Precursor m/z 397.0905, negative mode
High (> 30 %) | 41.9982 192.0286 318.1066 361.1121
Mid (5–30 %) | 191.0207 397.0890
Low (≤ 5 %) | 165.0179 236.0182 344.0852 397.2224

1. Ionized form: [M+Cl]-
2. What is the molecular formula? C17H19FN4O2S
3. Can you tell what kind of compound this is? Thiophene carboxylic acids and derivatives
4. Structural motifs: amide; secondary amine; urea; benzene ring; piperidine; thiophene; aryl fluoride
5. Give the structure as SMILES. NC(=O)Nc1cc(-c2cccc(F)c2)sc1C(=O)NC1CCCNC1
6. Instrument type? Orbitrap ID-X
7. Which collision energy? merged NCE 15/20/60
